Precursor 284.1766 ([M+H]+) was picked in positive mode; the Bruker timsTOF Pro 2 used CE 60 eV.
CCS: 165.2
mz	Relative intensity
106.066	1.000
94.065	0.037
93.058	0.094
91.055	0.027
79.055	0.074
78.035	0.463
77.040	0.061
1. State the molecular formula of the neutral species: C17H21N3O
2. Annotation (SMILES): CC(C(=O)NCCc1ccccn1)C(N)c1ccccc1
